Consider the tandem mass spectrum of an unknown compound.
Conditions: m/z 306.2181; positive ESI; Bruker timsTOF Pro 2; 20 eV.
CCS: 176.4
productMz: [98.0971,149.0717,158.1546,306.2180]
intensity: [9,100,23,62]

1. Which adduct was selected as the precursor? [M+H]+
2. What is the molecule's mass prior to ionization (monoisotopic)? 305.2103
3. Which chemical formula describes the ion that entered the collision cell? C17H28N3O2+
4. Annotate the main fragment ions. 158.1546 C9H20NO+, 149.0717 C8H9N2O+, 98.0971 C6H12N+
5. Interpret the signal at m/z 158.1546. C9H20NO+
6. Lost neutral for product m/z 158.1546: C8H8N2O
7. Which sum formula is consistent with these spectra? C17H27N3O2
8. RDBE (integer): 6
9. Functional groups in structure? urea; pyridine
10. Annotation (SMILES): CCCOC1CCCN(C(=O)Nc2ccc(C)nc2C)CC1
11. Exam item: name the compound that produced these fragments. N-(2,6-dimethylpyridin-3-yl)-4-propoxyazepane-1-carboxamide
